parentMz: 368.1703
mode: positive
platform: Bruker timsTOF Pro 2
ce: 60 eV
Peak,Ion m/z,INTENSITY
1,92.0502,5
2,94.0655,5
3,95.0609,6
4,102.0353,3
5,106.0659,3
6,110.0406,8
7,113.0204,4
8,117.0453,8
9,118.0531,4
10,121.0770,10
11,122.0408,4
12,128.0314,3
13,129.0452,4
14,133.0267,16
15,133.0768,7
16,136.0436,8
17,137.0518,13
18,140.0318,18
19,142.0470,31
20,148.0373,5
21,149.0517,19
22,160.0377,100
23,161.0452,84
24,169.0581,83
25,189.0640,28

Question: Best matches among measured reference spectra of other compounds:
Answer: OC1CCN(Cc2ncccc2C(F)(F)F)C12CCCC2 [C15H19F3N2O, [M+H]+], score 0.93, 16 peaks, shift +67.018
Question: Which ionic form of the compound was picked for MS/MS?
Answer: [M+H]+
Question: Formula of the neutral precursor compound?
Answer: C17H20F3N5O
Question: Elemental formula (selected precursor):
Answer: C17H21F3N5O+
Question: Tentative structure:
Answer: CN1C(=O)CC(CNCc2ncccc2C(F)(F)F)C1c1cnn(C)c1
